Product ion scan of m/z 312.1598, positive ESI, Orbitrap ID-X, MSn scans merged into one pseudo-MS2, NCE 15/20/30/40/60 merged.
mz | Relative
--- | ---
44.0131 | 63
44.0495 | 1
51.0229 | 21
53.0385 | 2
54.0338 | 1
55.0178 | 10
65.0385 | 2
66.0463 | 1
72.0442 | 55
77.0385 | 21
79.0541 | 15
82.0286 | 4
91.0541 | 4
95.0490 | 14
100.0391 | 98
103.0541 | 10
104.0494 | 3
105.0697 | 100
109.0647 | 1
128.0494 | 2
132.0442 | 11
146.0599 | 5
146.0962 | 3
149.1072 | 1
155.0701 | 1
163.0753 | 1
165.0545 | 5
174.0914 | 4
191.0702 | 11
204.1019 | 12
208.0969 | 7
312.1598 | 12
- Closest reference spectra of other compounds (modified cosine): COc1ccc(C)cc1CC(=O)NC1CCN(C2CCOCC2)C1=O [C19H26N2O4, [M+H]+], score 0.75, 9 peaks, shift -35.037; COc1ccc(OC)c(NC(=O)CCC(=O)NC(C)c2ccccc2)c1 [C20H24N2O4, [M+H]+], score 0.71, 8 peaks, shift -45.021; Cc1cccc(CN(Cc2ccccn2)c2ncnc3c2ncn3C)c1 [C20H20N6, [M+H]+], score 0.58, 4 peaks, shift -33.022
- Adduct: [M+H]+
- What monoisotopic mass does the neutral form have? 311.1521
- Write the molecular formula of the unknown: C19H21NO3
- What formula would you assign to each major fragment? 105.0697 C8H9+, 100.0391 C4H6NO2+, 77.0385 C6H5+, 72.0442 C3H6NO+, 44.0131 CH2NO+
- Canonical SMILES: Cc1ccc(OC(=O)CCC(=O)NC(C)c2ccccc2)cc1
